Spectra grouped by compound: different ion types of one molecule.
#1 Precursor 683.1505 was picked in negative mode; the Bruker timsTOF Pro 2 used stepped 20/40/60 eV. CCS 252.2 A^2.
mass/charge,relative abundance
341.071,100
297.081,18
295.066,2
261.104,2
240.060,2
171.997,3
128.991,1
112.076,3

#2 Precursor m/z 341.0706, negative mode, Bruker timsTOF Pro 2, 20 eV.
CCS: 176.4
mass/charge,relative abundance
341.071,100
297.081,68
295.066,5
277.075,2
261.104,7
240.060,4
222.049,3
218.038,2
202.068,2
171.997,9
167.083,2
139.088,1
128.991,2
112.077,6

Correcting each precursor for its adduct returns 342.0789 from 683.1505 as [2M-H]-, 342.0779 from 341.0706 as [M-H]-.
Assigned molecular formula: C15H16ClFN2O4. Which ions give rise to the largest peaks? from the [M-H]- precursor, 297.081 C14H15ClFN2O2-, 295.066 C14H13ClFN2O2-, 261.104 C14H14FN2O2-, 171.997 C7H4ClFNO-, 112.077 C6H10NO-. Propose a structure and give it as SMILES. CNC(=O)C1CCC(C(=O)O)N(C(=O)c2ccc(F)c(Cl)c2)C1. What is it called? (2S,5S)-1-(3-chloro-4-fluorobenzoyl)-5-(methylcarbamoyl)piperidine-2-carboxylic acid.
